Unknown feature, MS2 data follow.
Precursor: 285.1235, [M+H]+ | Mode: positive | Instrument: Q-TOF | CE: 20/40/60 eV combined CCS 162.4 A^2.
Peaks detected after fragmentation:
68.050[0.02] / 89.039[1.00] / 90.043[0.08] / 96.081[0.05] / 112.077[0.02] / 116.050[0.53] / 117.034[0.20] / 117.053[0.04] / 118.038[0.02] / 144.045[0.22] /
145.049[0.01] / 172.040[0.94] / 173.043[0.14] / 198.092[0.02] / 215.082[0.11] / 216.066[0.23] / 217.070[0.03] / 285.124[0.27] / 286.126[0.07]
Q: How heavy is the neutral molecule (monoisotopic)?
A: 284.1161
Q: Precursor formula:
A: C16H17N2O3+
Q: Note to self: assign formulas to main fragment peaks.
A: 216.066 C12H10NO3+, 215.082 C12H11N2O2+, 172.040 C10H6NO2+, 144.045 C9H6NO+, 116.050 C8H6N+, 96.081 C6H10N+
Q: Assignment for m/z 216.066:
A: C12H10NO3+
Q: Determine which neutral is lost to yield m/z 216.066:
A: C4H7N
Q: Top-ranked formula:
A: C16H16N2O3
Q: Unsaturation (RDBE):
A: 10
Q: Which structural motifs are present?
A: amide, benzene ring, morpholine
Q: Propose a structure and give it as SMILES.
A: o1cnc(-c2ccccc2)c1C(=O)N1CCOCC12CC2
